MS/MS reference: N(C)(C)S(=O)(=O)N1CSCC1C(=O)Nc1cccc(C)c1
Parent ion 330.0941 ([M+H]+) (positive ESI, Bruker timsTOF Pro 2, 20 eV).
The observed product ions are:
strong (>30%): 285.0367
medium (5-30%): 88.0220 118.0662 120.0815 170.0279 195.0262 257.0419 287.0326
weak (<5%): 108.0120 134.0606 175.0881 221.0743
CCS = 174.2
